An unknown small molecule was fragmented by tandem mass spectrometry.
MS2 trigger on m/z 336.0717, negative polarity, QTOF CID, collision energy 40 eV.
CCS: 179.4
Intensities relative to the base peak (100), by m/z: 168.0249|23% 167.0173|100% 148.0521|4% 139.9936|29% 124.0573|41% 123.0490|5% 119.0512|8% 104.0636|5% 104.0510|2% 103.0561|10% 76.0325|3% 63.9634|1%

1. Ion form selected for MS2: [M-H]-
2. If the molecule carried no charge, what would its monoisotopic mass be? 337.0784
3. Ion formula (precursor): C16H15FNO4S-
4. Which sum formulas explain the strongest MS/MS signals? 167.0173 C8H7O2S-; 148.0521 C9H8O2-; 139.9936 C6H4O2S-; 124.0573 C7H7FN-; 104.0636 C8H8-
5. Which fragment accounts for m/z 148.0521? C9H8O2-
6. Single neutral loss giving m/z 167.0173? C8H8FNO2
7. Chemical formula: C16H16FNO4S
8. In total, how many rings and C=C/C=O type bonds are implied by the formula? 9
9. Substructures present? carboxylic acid, aniline nitrogen, sulfonamide, benzene ring, aryl fluoride
10. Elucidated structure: Cc1ccc(F)c(NS(=O)(=O)c2ccc(CCC(=O)O)cc2)c1
11. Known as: 3-{4-[(2-fluoro-5-methylphenyl)sulfamoyl]phenyl}propanoic acid
